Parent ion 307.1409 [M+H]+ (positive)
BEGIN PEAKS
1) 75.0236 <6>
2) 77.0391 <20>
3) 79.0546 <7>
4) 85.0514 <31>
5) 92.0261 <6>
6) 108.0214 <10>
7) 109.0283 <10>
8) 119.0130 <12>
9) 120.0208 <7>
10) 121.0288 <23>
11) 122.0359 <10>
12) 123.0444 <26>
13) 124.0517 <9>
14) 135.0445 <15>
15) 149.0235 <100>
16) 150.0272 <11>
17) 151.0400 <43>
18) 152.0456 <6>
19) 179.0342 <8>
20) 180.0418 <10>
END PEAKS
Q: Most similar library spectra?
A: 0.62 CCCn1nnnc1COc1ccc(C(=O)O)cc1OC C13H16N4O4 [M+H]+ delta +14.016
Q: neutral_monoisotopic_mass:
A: 306.1328
Q: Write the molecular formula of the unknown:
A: C14H18N4O4
Q: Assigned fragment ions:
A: 151.0400 C8H7O3+, 149.0235 C8H5O3+, 123.0444 C7H7O2+, 121.0288 C7H5O2+, 85.0514 C2H5N4+
Q: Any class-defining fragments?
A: 135.0445 = methylenedioxybenzyl or methoxybenzoyl; 77.0391 = phenyl
Q: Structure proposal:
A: c1cc(C(=O)OC)cc(OC)c1OCc1nnnn1CCC
Q: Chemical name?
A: methyl 3-methoxy-4-[(1-propyl-1H-1,2,3,4-tetrazol-5-yl)methoxy]benzoate
Q: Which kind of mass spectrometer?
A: Bruker timsTOF Pro 2
Q: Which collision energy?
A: 60 eV
Q: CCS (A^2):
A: 173.6
